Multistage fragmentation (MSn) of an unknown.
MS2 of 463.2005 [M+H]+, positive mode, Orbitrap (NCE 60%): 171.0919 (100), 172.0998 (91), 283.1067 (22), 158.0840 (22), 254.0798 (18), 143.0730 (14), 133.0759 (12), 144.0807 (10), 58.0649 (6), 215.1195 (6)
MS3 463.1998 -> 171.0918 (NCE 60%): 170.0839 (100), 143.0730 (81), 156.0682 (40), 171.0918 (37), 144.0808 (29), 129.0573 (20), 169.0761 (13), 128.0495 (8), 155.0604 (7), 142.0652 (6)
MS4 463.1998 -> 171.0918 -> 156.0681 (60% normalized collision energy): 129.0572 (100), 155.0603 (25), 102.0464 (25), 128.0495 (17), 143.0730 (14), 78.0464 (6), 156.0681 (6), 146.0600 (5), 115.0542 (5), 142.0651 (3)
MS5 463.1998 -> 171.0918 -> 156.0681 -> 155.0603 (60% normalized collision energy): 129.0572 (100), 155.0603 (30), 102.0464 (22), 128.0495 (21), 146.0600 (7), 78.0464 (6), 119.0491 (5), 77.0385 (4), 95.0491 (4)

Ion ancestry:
C25H27F4N2O2+ -(C14H16F4O2)-> C11H11N2+ -(CH3)-> C10H8N2+ -(H)-> C10H7N2+
{"formula": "C25H26F4N2O2", "class": "Organoheterocyclic compounds > Quinolines and derivatives > Aminoquinolines and derivatives", "smiles": "Cc1ccc2c(NCC(O)(CC(C)(C)c3cc(F)cc4c3OCC4)C(F)(F)F)cccc2n1", "name": "Mapracorat"}
